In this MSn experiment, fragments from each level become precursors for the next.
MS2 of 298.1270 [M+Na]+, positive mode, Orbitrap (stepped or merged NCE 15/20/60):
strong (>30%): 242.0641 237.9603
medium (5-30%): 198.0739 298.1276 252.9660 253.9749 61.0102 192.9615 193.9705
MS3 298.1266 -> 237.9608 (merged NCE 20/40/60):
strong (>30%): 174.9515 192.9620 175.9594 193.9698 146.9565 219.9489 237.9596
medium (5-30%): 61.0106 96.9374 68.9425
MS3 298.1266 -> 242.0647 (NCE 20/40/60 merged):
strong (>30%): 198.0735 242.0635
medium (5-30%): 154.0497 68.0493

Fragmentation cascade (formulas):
C12H21NNaO6+ -(C4H8)-> C8H13NNaO6+
Formula: C12H21NO6
Name: (2R,6S)-4-tert-butyl 2-methyl 6-(hydroxymethyl)morpholine-2,4-dicarboxylate
Smiles: O=C(OC)C1CN(C(=O)OC(C)(C)C)CC(CO)O1
